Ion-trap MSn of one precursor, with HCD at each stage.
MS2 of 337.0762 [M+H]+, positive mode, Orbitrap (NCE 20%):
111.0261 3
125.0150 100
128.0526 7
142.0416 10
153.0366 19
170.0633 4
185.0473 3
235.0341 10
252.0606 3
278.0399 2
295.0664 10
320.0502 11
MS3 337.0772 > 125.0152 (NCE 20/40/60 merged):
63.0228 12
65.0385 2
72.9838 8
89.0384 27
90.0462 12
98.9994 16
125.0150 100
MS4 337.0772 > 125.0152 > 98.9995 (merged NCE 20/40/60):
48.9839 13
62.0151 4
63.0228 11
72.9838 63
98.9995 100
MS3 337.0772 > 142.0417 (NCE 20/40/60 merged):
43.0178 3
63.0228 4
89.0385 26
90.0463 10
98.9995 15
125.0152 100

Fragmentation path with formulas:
C16H18ClN2O2S+ -(C9H12N2O2S)-> C7H6Cl+ -(C2H2)-> C5H4Cl+
C16H18ClN2O2S+ -(C9H9NO2S)-> C7H9ClN+
formula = C16H17ClN2O2S
smiles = c1(C(C)=O)ccc(CCNC(=O)NCc2ccc(Cl)cc2)s1
